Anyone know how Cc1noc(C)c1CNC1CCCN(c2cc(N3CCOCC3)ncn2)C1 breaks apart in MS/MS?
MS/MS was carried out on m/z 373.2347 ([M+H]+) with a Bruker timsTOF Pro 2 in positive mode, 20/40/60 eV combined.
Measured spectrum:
dominant (>30%): 373.2364 [C19H29N6O2+] / 247.1562 [C13H19N4O+]
intermediate (5-30%): 264.1827 [C13H22N5O+] / 262.1674 [C13H20N5O+] / 219.1251 [C11H15N4O+] / 193.1093 [C9H13N4O+] / 110.0609 [C6H8NO+]
minor (<5%): 137.0721 [C7H9N2O+] / 68.0505 [C4H6N+]
CCS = 190.8
